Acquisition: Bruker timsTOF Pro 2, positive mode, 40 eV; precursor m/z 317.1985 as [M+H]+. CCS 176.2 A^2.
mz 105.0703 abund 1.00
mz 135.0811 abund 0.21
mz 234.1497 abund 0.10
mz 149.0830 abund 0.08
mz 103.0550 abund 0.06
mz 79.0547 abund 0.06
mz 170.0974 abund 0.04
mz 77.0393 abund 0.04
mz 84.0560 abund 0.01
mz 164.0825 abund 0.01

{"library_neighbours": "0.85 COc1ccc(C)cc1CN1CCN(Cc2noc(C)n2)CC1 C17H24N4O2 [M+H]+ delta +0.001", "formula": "C17H24N4O2", "diagnostic_ions": "77.0393 = phenyl", "smiles": "C(OC)c1cccc(CN2CC(OC)CC2c2nc(C)n[nH]2)c1"}
